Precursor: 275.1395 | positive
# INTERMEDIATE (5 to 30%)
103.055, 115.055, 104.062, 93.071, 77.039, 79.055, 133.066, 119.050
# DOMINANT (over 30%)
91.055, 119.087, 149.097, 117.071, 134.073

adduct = [M+H]+
formula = C15H18N2O3
diagnostic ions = 91.055 = benzyl/tropylium; 77.039 = phenyl
smiles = COc1ccc(C)cc1CCNC(=O)c1cc(C)no1
instrument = Bruker timsTOF Pro 2
collision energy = 40 eV
ccs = 163.5
